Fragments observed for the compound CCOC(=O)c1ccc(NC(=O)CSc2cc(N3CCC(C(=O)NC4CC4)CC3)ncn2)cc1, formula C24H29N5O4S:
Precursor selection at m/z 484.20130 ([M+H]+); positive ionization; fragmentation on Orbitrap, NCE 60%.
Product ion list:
mz,intensity,formula
58.06479,95,C3H8N+
70.06470,25,C4H8N+
82.06466,32,C5H8N+
140.02733,23,C5H6N3S+
152.02718,55,C6H6N3S+
194.07408,75,C9H12N3S+
206.07410,80,C10H12N3S+
208.08980,13,C10H14N3S+
222.06900,100,C10H12N3OS+
234.06914,36,C11H12N3OS+
291.12705,53,C14H19N4OS+
319.12176,57,C15H19N4O2S+
